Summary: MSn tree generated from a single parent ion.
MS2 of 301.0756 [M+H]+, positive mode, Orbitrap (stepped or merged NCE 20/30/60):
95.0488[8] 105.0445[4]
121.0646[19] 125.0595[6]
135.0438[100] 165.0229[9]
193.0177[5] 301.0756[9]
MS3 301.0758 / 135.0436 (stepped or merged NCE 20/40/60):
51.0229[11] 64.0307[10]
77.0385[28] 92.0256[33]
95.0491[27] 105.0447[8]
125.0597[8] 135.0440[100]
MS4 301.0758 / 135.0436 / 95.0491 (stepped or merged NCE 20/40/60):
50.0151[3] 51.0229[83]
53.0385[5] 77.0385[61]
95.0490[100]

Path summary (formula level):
C14H13N4O2S+, minus C6H6N4S gives C8H7O2+, minus C2O gives C6H7O+
FORMULA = C14H12N4O2S
SMILES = c1cc(C(=O)CSc2ncnc3nc[nH]c23)ccc1OC
